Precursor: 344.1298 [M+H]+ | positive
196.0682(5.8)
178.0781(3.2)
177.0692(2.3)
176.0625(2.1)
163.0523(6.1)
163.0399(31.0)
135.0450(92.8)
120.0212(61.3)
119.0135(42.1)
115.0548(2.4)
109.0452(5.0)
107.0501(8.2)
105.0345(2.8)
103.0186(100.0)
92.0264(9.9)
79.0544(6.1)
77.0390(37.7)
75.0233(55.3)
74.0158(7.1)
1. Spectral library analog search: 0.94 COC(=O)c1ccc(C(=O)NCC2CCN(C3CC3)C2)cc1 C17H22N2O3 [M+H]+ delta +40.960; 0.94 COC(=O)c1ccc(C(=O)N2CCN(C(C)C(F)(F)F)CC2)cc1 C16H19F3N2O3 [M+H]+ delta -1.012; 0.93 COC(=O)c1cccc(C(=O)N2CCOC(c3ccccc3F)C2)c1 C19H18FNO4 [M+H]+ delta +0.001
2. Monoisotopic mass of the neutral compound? 343.1220
3. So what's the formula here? C19H18FNO4
4. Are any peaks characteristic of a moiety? 109.0452 = fluorobenzyl, 77.0390 = phenyl
5. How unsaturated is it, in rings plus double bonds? 11
6. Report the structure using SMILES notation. COC(=O)c1ccc(C(=O)N2CCOC(c3ccccc3F)C2)cc1
7. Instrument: Bruker timsTOF Pro 2
8. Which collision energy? 60 eV
9. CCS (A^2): 181.4
